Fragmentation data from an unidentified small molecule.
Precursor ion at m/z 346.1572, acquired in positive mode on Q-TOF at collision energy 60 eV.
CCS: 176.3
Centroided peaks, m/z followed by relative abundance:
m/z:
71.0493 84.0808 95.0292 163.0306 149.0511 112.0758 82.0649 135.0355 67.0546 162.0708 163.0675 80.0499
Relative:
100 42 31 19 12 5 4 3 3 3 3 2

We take [M+H]+, so the intact neutral weighs 346.1572 - 1.0073 = 345.1499 Da.
Taking C18H20FN3O3 from the 58 candidates at 10 ppm (+3.1 ppm error, RDBE 10).
Which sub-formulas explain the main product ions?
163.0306 C8H4FN2O+, loss of C10H17NO2
149.0511 C8H6FN2+, loss of C10H15NO3
135.0355 C7H4FN2+, loss of C11H17NO3
112.0758 C6H10NO+, loss of C12H11FN2O2
95.0292 C6H4F+, loss of C12H17N3O3
84.0808 C5H10N+, loss of C13H11FN2O3; tetrahydropyridinium (piperidine type)
82.0649 C5H8N+, loss of C13H13FN2O3
71.0493 C4H7O+, loss of C14H14FN3O2
Structure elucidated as O=C(C1CCCO1)N1CCCC(c2nc(-c3cccc(F)c3)no2)C1; its formula is C18H20FN3O3.
